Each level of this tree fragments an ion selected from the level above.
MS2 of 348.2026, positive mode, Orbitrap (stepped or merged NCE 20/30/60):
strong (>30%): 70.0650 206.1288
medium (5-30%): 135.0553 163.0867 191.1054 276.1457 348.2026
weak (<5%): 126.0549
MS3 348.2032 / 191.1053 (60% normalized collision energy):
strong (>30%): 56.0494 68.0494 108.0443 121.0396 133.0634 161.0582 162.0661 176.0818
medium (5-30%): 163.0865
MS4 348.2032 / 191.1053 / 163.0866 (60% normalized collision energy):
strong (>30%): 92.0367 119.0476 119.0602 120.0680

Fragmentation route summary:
C17H26N5O3+, minus C7H13N2O2 gives C10H13N3O+, minus CH2N gives C9H11N2O+
By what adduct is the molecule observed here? [M+H]+
Which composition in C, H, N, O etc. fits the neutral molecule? C17H25N5O3
Which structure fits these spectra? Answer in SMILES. CCOC(C)c1noc(CN2CCN(c3cncc(OC)c3)CC2)n1
